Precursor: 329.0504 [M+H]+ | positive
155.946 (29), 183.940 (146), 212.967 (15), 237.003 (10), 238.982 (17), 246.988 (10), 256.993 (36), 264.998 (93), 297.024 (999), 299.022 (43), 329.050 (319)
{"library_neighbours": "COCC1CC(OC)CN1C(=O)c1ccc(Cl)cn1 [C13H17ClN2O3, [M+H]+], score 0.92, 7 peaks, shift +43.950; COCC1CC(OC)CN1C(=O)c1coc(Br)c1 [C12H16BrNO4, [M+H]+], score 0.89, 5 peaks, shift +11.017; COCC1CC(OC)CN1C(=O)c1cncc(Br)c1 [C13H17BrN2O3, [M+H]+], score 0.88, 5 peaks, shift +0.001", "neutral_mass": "328.0423", "formula": "C13H17BrN2O3", "groups": "amide, methoxy, pyridine, pyrrolidine, aryl bromide", "smiles": "C1C(OC)CN(C(=O)c2ncccc2Br)C1COC", "instrument": "Bruker timsTOF Pro 2", "collision_energy": "20 eV", "ccs": "157.8"}
